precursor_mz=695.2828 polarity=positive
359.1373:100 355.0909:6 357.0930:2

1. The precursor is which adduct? [2M+Na]+
2. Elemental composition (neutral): C20H20N2O3
3. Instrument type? Bruker timsTOF Pro 2
4. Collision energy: 20/40/60 eV combined
5. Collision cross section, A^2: 249.6
